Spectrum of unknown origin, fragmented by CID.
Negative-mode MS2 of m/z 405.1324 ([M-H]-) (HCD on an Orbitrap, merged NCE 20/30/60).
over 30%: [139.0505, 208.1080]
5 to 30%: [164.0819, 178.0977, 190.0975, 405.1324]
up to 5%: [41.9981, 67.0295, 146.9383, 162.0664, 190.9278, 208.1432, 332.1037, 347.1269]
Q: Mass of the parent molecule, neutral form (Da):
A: 406.1408
Q: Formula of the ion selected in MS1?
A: C19H22ClN4O4-
Q: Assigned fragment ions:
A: 347.1269 C17H20ClN4O2-
Q: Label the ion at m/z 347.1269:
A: C17H20ClN4O2-
Q: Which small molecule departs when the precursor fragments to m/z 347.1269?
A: C2H2O2
Q: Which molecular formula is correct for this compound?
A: C19H23ClN4O4
Q: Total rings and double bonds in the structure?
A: 10
Q: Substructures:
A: amide; methoxy; aniline nitrogen; benzene ring; morpholine; pyrimidine; aryl chloride
Q: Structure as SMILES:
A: CCc1cc(=O)n(CC(=O)Nc2ccc(OC)c(Cl)c2)c(N2CCOCC2)n1
Q: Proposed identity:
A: N-(3-CHLORO-4-METHOXYPHENYL)-2-[4-ETHYL-2-(MORPHOLIN-4-YL)-6-OXO-1,6-DIHYDROPYRIMIDIN-1-YL]ACETAMIDE
